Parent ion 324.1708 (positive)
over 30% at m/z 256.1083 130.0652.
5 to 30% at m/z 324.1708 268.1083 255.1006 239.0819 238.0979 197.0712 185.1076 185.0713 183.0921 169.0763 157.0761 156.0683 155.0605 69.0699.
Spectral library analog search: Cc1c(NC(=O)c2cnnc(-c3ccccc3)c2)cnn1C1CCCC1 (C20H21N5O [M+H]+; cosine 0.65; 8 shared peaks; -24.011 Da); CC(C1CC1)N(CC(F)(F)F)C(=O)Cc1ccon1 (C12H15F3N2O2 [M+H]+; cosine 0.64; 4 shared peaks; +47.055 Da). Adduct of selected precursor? [M+H]+. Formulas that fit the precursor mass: C19H21N3O2 (+0.5 ppm), C11H22F5N3O2 (+0.9 ppm), C12H21N9S (-1.7 ppm); 14 CHNOPSFCl formulas within 5 ppm. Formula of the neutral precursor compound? C19H21N3O2. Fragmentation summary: 256.1083 C14H14N3O2+; 157.0761 C10H9N2+; 130.0652 C9H8N+. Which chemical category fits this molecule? Organic acids and derivatives > Carboxylic acids and derivatives > Amino acids, peptides, and analogues. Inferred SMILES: C=CC(C)(C)c1[nH]c2ccccc2c1C=C1NC(=O)C(C)NC1=O. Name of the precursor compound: neoechinulin A. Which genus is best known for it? Aspergillus. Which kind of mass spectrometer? Orbitrap ID-X, MSn scans merged into one pseudo-MS2. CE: stepped or merged NCE 20/30/40/60.
